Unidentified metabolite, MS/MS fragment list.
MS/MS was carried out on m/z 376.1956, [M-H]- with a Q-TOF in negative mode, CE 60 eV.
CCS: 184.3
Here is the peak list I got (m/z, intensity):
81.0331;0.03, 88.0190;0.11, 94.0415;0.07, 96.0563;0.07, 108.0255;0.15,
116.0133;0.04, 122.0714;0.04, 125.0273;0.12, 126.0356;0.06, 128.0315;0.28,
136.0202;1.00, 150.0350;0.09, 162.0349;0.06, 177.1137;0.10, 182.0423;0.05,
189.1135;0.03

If [M-H]- is correct, the neutral compound is 376.1956 + 1.0073 = 377.2029 Da.
43 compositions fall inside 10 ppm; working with C19H25F2N5O (+0.4 ppm; RDBE 9).
Peak-by-peak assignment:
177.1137 C9H13N4-, loss of C10H11F2NO
136.0202 C7H3FNO-, loss of C12H21FN4
128.0315 C6H4F2N-, loss of C13H20N4O
108.0255 C6H3FN-, loss of C13H21FN4O
88.0190 C6H2N-, loss of C13H22F2N4O
Fragment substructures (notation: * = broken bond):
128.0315 *Nc1cc(F)ccc1F
This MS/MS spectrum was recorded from CC(C(=O)Nc1cc(F)ccc1F)N1CCCC(c2nncn2C(C)C)C1, which has the formula C19H25F2N5O.
